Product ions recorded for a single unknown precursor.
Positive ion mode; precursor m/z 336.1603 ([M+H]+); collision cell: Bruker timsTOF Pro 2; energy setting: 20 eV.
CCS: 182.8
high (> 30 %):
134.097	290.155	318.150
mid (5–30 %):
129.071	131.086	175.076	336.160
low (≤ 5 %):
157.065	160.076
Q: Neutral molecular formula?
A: C21H21NO3
Q: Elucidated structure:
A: O=C(CC1(C(=O)O)Cc2ccccc2C1)Nc1ccc2c(c1)CCC2
Q: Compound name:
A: 2-{[(2,3-dihydro-1H-inden-5-yl)carbamoyl]methyl}-2,3-dihydro-1H-indene-2-carboxylic acid
